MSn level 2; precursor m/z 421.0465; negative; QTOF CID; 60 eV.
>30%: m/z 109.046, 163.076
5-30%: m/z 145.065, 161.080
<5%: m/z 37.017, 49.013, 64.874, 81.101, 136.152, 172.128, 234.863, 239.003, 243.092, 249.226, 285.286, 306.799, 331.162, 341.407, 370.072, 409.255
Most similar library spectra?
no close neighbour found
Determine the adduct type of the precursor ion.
[M-H]-
So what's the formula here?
C16H15Cl2F3N4O2
Moieties:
amide, alcohol, pyridine, pyrazole, trifluoromethyl, aryl chloride
Candidate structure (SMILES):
CC=CCC(CO)NC(=O)c1cnn(-c2ncc(Cl)cc2Cl)c1C(F)(F)F
Exam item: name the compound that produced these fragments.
1-(3,5-dichloropyridin-2-yl)-N-(1-hydroxyhex-4-en-2-yl)-5-(trifluoromethyl)-1H-pyrazole-4-carboxamide
